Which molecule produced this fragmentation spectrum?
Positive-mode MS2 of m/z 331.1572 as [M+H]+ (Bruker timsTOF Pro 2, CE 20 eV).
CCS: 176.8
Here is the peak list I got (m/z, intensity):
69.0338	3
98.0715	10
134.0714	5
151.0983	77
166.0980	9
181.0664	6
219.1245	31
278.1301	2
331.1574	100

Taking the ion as [M+H]+, the neutral mass is 331.1572 - 1.0073 = 330.1499 Da.
Formula: C17H19FN4O2, +2.2 ppm, RDBE 10 (one of 50 candidates at 10 ppm).
Formulas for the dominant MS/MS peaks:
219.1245 C11H15N4O+, loss of C6H5FO
181.0664 C10H10FO2+, loss of C7H10N4
166.0980 C8H12N3O+, loss of C9H8FNO
151.0983 C7H11N4+, loss of C10H9FO2
98.0715 C4H8N3+, loss of C13H12FNO2
Suggested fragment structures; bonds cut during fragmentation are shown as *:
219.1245 *CCCC(=O)Nc1cc(C)nn1CCC#N
181.0664 *C(=O)CCCOc1cccc(F)c1
151.0983 *Nc1cc(C)nn1CCC#N
98.0715 *Nc1cc(C)nn1*
The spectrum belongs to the C17H19FN4O2 compound n1(CCC#N)nc(C)cc1NC(=O)CCCOc1cccc(F)c1.
